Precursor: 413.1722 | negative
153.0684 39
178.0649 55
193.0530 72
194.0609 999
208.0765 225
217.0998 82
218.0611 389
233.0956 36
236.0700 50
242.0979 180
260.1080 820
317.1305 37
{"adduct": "[M+HCOO]-", "candidate_formulas": "C21H24N2O4 (+1.1 ppm), C24H26ClF (+8.9 ppm), C17H34ClO2PS (+9.3 ppm); 70 CHNOPSFCl formulas within 10 ppm", "formula": "C21H24N2O4", "fragments": "260.1080 C18H14NO-, 236.0700 C15H10NO2-, 218.0611 C15H8NO-, 217.0998 C12H13N2O2-, 208.0765 C14H10NO-, 194.0609 C13H8NO-, 178.0649 C13H8N-, 153.0684 C7H9N2O2-", "smiles": "CNC(=O)CC1CN(C(=O)c2ccccc2-c2ccccc2OC)CC1O", "instrument": "Bruker timsTOF Pro 2", "collision_energy": "40 eV", "ccs": "206.7"}
